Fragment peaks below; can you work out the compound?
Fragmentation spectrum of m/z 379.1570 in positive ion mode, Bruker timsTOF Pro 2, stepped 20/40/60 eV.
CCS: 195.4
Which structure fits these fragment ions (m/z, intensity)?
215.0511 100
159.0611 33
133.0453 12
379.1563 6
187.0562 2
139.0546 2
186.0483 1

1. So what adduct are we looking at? [M+H]+
2. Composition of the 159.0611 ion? C11H8F+
3. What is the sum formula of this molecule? C21H19FN4O2
4. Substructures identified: amide; aniline nitrogen; benzene ring; piperazine; pyrimidine; aryl fluoride
5. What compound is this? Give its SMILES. O=C(c1ccc(Oc2ccc(F)cc2)cc1)N1CCN(c2ncccn2)CC1
